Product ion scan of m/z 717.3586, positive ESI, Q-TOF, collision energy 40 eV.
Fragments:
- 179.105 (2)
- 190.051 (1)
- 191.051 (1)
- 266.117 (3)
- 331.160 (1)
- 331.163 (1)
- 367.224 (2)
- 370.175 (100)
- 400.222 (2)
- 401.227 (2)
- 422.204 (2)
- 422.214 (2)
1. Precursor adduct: [2M+Na]+
2. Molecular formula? C18H25N3O4
3. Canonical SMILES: NC(=O)C1(O)CCN(C(=O)c2ccnc(OC3CCCCC3)c2)CC1
